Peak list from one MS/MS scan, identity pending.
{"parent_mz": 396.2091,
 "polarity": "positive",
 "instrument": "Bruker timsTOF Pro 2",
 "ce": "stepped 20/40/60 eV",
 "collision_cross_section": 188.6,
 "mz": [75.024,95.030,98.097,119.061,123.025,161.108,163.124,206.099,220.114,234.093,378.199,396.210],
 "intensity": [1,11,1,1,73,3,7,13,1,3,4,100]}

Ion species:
[M+H]+
Neutral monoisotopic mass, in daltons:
395.2009
Precursor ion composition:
C23H27FN3O2+
Proposed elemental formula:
C23H26FN3O2
Detected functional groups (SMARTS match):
amide, aniline nitrogen, benzene ring, piperidine, pyrrolidine, aryl fluoride
Structural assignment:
O=C(Nc1ccccc1N1CCCC1)C1CCN(C(=O)c2ccc(F)cc2)CC1
